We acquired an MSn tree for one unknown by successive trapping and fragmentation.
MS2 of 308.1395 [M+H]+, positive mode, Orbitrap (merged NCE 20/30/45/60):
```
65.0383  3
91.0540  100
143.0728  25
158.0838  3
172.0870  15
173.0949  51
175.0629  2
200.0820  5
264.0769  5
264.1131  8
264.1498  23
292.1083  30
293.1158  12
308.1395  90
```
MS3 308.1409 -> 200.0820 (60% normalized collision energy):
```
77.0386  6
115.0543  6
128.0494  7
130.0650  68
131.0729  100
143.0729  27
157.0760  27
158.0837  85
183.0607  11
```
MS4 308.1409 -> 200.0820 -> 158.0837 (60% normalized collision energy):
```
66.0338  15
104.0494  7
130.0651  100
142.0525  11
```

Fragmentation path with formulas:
C18H18N3O2+ -(C7H8O)-> C11H10N3O+ -(CNO)-> C10H10N2+
formula	C18H17N3O2
smiles	Cc1cc(NNC(=O)OCc2ccccc2)c2ccccc2n1
